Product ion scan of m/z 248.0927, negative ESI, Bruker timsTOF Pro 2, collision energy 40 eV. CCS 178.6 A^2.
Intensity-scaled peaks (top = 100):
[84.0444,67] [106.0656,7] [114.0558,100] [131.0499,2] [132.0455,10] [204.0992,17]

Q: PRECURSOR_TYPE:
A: [M-H]-
Q: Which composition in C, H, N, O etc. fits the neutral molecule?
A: C13H15NO4
Q: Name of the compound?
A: 2-methyl-5-(oxolane-3-amido)benzoic acid
Q: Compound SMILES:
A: Cc1ccc(NC(=O)C2CCOC2)cc1C(=O)O
